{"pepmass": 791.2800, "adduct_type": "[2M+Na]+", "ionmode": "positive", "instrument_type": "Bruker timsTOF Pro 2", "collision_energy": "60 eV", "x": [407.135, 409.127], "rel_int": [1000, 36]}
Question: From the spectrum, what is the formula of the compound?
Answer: C18H25ClN2O5
Question: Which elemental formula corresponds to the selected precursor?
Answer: C36H50Cl2N4NaO10+
